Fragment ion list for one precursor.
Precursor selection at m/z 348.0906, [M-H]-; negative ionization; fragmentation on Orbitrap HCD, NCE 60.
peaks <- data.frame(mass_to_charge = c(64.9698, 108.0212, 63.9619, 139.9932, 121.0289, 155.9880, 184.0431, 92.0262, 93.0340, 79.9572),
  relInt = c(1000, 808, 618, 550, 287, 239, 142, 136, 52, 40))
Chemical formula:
C17H19NO5S
Molecule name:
5-[benzyl(methyl)sulfamoyl]-2-ethoxybenzoic acid
Inferred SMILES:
O=C(O)c1cc(S(=O)(=O)N(C)Cc2ccccc2)ccc1OCC
